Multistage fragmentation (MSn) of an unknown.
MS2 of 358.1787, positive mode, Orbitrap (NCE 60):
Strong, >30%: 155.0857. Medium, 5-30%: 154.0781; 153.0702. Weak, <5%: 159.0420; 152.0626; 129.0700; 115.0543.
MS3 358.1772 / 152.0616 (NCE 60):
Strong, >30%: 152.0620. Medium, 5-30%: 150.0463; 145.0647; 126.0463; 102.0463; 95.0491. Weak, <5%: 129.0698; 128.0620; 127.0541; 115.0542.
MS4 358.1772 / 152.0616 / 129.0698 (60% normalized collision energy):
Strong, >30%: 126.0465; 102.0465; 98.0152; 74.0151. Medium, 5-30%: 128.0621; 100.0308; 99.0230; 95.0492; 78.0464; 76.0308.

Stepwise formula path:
C22H23F3N+, minus C10H15F3N gives C12H8+
Question: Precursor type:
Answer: [M+H]+
Question: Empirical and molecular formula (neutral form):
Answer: C22H22F3N
Question: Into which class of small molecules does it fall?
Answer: Benzenoids / Naphthalenes
Question: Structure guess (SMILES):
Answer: CC(NCCCc1cccc(C(F)(F)F)c1)c1cccc2ccccc12
Question: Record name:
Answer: Cinacalcet
